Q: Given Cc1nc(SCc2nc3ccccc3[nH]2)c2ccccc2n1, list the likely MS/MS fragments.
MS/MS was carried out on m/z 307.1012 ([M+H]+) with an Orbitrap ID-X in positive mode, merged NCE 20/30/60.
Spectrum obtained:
MZ  RelativeIntensity
104.0493  10
131.0602  100
177.0480  12
273.1135  7
274.1214  8
307.1011  34
